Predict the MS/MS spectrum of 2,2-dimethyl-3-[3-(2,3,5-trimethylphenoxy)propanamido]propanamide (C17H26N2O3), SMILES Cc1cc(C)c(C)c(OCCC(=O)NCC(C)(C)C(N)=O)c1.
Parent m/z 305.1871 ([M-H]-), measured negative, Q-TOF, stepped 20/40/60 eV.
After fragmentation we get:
133.065/0.03 = C9H9O-; 135.082/1.00 = C9H11O-; 135.091/0.16; 151.087/0.07 = C8H11N2O-; 169.097/0.31 = C8H13N2O2-
